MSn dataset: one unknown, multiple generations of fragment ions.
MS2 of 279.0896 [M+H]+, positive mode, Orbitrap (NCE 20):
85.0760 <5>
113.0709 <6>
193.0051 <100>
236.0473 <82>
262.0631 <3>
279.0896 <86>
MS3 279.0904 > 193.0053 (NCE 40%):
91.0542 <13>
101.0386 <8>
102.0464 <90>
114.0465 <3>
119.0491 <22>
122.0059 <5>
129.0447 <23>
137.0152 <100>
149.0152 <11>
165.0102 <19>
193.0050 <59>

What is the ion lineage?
C14H16ClN2O2+ -(C4H10N2)-> C10H6ClO2+
Identify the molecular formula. C14H15ClN2O2. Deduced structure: C1CNCCN1C(=O)c1oc2c(Cl)cccc2c1C.
